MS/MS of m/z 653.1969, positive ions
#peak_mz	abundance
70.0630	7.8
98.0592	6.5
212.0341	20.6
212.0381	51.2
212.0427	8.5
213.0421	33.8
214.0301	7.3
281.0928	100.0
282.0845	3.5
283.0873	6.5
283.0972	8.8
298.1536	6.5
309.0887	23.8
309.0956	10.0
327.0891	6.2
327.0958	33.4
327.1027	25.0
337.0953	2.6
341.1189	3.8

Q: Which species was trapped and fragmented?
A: [2M+H]+
Q: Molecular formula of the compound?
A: C14H18N2O5S
Q: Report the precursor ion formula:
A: C28H37N4O10S2+
Q: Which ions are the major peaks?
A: 212.0381 C9H10NO3S+, 98.0592 C5H8NO+
Q: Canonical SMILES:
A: CN(C)S(=O)(=O)c1ccc(C(=O)NC2(C(=O)O)CCC2)cc1
Q: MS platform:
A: Bruker timsTOF Pro 2
Q: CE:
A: 40 eV
Q: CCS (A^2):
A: 246.2
